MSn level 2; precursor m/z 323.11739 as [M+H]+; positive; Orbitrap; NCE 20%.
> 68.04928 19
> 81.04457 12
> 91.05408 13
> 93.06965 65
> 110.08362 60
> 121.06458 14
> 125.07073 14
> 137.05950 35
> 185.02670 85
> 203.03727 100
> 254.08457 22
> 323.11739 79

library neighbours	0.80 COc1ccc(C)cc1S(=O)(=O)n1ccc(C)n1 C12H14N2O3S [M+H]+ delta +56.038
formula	C14H18N4O3S
fragments	254.08457 C12H16NO3S+, 185.02670 C8H9O3S+, 121.06458 C8H9O+, 93.06965 C7H9+, 91.05408 C7H7+, 81.04457 C4H5N2+, 68.04928 C4H6N+
smiles	COc1ccc(C)cc1S(=O)(=O)N1CCC(n2ccnn2)C1
